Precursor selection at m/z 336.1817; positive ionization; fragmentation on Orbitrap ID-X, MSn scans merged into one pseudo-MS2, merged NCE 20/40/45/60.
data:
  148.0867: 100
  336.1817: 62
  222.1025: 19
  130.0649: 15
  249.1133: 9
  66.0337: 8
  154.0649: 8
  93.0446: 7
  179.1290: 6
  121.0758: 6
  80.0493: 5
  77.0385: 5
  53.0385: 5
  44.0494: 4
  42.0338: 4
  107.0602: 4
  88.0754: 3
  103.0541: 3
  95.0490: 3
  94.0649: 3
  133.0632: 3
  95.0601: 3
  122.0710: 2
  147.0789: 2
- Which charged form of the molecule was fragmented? [M+H]+
- Which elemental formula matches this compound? C19H21N5O
- Predicted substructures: amide, benzene ring, indole
- 2D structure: Cc1ccc(N2CC(N(C)C(=O)Cc3c[nH]c4ccccc34)C2)nn1
